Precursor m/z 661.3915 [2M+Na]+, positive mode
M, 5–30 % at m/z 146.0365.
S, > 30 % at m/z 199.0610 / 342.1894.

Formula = C16H25N5O2
Smiles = COCCC1CCN(C(=O)Nc2cc(C)n(CCC#N)n2)CC1
Instrument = Bruker timsTOF Pro 2
Collision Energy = 60 eV
Ccs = 262.4
